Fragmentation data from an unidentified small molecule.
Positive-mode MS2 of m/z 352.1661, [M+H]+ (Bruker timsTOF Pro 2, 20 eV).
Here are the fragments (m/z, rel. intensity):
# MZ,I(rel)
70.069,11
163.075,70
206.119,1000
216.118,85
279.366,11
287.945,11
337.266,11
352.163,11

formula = C20H21N3O3
smiles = COc1ccc2c(c1)OCCN(C(C)c1nc(-c3ccccc3)no1)C2
